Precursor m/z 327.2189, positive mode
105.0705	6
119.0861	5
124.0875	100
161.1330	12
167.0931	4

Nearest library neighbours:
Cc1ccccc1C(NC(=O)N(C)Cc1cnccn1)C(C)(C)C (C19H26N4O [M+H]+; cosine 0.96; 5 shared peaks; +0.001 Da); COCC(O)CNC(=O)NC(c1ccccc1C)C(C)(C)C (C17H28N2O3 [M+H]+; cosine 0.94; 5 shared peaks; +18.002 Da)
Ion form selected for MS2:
[M+H]+
Possible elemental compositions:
C19H26N4O (+2.9 ppm), C14H32FN2O3P (-5.6 ppm), C15H32ClFN2O2 (-6.2 ppm), C13H31ClN4O3 (+9.7 ppm); 19 CHNOPSFCl formulas within 10 ppm
What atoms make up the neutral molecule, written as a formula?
C19H26N4O
What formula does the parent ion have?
C19H27N4O+
Output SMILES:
Cc1cccc(C(NC(=O)N(C)Cc2cnccn2)C(C)(C)C)c1
Instrument:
Bruker timsTOF Pro 2
Energy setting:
20 eV
Collision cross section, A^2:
183.4
